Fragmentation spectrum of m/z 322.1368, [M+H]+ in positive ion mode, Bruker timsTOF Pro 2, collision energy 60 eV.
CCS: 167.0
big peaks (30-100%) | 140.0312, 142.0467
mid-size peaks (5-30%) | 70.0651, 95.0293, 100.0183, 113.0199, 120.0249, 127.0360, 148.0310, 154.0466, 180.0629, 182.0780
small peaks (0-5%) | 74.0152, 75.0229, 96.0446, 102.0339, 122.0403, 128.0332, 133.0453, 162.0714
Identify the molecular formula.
C16H17F2N3O2
MS2 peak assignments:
182.0780 C10H10F2N+, 142.0467 C7H6F2N+, 140.0312 C7H4F2N+, 120.0249 C7H3FN+, 95.0293 C6H4F+
Suggested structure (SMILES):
c1ccc(F)c(N2CCC(N3C(=O)C4CCCN4C3=O)C2)c1F
